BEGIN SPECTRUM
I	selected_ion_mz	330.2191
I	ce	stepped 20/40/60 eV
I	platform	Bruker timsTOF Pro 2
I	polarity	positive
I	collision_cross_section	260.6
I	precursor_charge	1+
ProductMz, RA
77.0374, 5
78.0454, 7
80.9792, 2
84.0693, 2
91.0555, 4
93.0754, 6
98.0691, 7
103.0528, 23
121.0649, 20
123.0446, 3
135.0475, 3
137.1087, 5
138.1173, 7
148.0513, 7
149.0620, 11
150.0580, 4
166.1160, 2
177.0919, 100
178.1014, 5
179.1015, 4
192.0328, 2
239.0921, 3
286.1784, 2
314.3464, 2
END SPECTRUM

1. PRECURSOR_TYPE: [M+H]+
2. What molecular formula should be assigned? C19H27N3O2
3. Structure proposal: CCOc1ccc2c(c1)C(NCc1cnn(CC(C)C)c1)CCO2
4. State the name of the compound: 6-ethoxy-N-{[1-(2-methylpropyl)-1H-pyrazol-4-yl]methyl}-3,4-dihydro-2H-1-benzopyran-4-amine
